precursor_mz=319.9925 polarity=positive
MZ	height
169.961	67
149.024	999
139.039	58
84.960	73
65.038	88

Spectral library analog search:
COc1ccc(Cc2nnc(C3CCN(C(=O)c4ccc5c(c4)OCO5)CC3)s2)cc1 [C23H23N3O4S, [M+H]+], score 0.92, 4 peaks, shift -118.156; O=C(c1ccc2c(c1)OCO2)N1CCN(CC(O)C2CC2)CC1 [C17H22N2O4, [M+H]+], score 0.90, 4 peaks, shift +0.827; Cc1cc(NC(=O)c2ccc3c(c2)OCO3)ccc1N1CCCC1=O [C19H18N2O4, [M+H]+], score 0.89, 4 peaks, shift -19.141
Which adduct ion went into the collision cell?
[M+H]+
Provide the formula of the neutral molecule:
C14H10BrNO3
Composition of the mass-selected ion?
C14H11BrNO3+
Major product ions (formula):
169.961 C6H5BrN+, 149.024 C8H5O3+, 65.038 C5H5+
Double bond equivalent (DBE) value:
10
Translate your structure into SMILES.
O=C(Nc1cccc(Br)c1)c1ccc2c(c1)OCO2
Which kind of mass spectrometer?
Orbitrap ID-X
Which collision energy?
60% (normalized)
